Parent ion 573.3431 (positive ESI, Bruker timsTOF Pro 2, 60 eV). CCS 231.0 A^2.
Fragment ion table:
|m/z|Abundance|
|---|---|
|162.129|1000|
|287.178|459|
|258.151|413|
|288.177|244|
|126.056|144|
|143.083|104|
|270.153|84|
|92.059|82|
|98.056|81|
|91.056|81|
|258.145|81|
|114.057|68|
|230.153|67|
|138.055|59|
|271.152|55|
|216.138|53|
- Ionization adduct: [2M+H]+
- Exact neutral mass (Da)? 286.1681
- So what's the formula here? C17H22N2O2
- Functional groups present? amide, lactam, benzene ring, pyrrolidine
- Annotation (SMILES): C1CC(Cc2ccccc2)N(C(=O)C2CCC(=O)NC2)C1
- Name: 5-(2-benzylpyrrolidine-1-carbonyl)piperidin-2-one
